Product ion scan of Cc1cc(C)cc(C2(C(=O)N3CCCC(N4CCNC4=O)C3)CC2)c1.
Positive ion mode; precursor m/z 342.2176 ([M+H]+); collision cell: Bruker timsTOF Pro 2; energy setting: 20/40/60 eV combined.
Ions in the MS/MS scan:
342.2180 44
210.0359 4
173.0967 12
170.1295 3
145.1017 100
143.0858 5
137.1078 12
130.0781 27
129.0699 10
128.0622 5
117.0701 8
115.0545 7
106.0659 22
105.0701 25
91.0544 5
CCS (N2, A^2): 181.8
